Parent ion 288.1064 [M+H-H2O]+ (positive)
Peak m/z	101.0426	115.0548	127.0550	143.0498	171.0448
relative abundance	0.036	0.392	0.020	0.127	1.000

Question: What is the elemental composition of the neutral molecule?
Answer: C16H19NO3S
Question: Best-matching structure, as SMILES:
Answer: CSC(CO)C(C)NC(=O)c1occc1-c1ccccc1
Question: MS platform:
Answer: Bruker timsTOF Pro 2
Question: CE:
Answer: 40 eV
Question: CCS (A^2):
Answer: 163.0
